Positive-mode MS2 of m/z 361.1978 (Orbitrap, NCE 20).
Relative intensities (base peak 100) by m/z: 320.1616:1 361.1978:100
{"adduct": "[M+Na]+", "formula": "C19H30O5", "rdbe": "5", "class": "Organoheterocyclic compounds / Benzodioxoles", "groups": "benzene ring", "smiles": "CCCCOCCOCCOCc1cc2c(cc1CCC)OCO2", "name": "Piperonyl butoxide"}
